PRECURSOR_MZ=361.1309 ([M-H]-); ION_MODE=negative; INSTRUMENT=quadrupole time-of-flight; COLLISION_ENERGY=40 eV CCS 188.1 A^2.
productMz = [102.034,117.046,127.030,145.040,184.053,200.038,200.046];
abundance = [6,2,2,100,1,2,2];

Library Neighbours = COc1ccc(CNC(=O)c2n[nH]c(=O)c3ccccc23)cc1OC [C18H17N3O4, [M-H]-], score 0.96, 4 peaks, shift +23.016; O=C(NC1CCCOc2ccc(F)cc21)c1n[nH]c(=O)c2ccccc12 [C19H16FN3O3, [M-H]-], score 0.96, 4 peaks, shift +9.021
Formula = C20H18N4O3
Smiles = O=C(NCC(=O)N1CCc2ccccc2C1)c1n[nH]c(=O)c2ccccc12
